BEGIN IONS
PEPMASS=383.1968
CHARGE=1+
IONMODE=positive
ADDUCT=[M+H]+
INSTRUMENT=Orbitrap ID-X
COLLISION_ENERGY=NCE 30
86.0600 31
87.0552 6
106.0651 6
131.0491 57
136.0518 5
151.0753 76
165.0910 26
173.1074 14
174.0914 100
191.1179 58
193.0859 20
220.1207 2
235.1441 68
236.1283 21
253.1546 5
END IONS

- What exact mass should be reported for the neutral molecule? 382.1893
- Possible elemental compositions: C22H26N2O4 (+0.7 ppm), C20H28F2N2OS (+1.3 ppm), C15H23FN8O3 (+4.7 ppm); 33 CHNOPSFCl formulas within 5 ppm
- Neutral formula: C22H26N2O4
- Tentative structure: c1ccc(OC)c(OC)c1CCC(=O)N1CCNC(=O)CC1c1ccccc1
